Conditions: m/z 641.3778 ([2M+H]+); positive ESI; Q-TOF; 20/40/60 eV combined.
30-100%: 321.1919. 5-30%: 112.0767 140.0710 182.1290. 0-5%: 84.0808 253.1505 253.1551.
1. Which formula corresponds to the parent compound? C16H24N4O3
2. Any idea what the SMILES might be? O=C(CN1CCCCC1=O)NC1CC(Cn2ccnc2)CC1O
